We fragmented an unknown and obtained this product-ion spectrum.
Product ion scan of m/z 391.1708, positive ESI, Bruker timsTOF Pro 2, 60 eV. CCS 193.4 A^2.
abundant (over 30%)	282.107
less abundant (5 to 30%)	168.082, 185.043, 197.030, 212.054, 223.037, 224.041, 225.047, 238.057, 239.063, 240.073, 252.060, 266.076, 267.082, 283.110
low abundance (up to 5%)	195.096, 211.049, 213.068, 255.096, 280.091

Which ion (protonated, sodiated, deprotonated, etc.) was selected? [M+H]+. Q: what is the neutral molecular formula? C21H22N6S. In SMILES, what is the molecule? Cc1ccc(-c2csc3ncnc(NCCn4cnnc4C4CC4)c23)cc1C.
